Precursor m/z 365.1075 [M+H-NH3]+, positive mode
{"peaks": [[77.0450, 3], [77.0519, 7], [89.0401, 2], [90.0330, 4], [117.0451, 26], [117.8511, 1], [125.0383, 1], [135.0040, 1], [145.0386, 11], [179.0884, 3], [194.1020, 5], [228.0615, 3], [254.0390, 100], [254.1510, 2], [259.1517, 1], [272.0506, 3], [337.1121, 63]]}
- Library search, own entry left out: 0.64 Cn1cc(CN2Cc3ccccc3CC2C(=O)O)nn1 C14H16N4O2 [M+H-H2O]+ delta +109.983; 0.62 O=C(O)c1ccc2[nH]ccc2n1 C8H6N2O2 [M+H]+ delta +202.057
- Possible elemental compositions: C19H19N5O2S (+2.2 ppm), C18H21ClFN3O3 (+3.2 ppm), C26H20ClN (-4.3 ppm), C11H24ClN9S2 (-4.4 ppm); 117 CHNOPSFCl formulas within 10 ppm
- Formula: C19H19N5O2S
- Formula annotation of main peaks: 337.1121 C18H17N4OS+; 254.0390 C13H8N3OS+; 90.0330 C6H4N+
- Please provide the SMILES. c1ccc(-c2nc(C(=O)N3CCCCC3C(N)=O)nn2-c2ccccc2)s1
- Instrument: Bruker timsTOF Pro 2
- Which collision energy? stepped 20/40/60 eV
- CCS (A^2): 192.1
